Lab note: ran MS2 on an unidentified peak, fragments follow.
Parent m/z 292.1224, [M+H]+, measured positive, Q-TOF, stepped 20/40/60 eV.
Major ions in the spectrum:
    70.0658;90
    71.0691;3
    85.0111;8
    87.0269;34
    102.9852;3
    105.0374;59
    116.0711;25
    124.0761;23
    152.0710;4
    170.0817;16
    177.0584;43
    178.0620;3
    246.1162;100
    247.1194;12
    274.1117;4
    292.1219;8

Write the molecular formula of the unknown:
C12H21NO5S
Annotated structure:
CC(C)CS(=O)(=O)CCC(=O)N1CCCC1C(=O)O
Exam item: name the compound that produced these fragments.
(2R)-1-[3-(2-methylpropanesulfonyl)propanoyl]pyrrolidine-2-carboxylic acid
